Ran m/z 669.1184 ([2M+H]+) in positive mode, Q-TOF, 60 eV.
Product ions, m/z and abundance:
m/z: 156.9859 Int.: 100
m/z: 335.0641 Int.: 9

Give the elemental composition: C13H16ClFN2O3S. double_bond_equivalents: 6.
